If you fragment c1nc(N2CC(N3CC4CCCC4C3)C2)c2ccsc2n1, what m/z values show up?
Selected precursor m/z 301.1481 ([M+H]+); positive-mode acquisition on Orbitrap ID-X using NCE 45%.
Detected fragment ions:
56.049|7[C3H6N+]  58.065|4[C3H8N+]  81.070|6[C6H9+]  93.070|3[C7H9+]
95.086|4[C7H11+]  112.112|3[C7H14N+]  124.112|67[C8H14N+]  135.001|5[C6H3N2S+]
136.112|39[C9H14N+]  138.128|3[C9H16N+]  150.128|70[C10H16N+]  151.033|2
164.028|18[C7H6N3S+]  165.139|2[C10H17N2+]  176.028|3[C8H6N3S+]  178.044|15[C8H8N3S+]
190.043|71[C9H8N3S+]  192.059|100[C9H10N3S+]  301.148|8[C16H21N4S+]
